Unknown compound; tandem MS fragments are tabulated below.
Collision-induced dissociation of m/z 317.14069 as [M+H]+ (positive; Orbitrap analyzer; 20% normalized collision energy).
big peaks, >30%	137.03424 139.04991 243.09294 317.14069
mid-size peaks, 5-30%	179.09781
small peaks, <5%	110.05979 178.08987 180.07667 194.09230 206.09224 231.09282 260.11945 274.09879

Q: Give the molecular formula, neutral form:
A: C16H17FN4O2
Q: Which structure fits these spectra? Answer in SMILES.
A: COc1ncc(C(=O)N2CCN(c3ccccc3F)CC2)cn1
Q: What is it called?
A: 5-[4-(2-FLUOROPHENYL)PIPERAZINE-1-CARBONYL]-2-METHOXYPYRIMIDINE
